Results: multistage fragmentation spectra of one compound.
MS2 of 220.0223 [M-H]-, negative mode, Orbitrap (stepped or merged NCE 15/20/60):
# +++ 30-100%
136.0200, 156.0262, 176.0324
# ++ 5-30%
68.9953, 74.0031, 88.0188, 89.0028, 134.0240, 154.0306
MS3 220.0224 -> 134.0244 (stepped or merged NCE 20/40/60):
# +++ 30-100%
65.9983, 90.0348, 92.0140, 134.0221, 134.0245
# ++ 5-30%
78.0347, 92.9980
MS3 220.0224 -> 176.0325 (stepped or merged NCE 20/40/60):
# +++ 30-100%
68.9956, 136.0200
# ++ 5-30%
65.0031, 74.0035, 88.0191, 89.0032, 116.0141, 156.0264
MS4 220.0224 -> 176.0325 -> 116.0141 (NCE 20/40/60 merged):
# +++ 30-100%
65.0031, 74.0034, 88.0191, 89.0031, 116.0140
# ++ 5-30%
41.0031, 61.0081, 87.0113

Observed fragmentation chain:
C8H5F3NO3- -(CHF3O)-> C7H4NO2-
C8H5F3NO3- -(CO2)-> C7H5F3NO- -(F3H3)-> C7H2NO-
Question: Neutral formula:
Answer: C8H6F3NO3
Question: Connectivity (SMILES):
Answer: O=C(O)c1cccn(CC(F)(F)F)c1=O
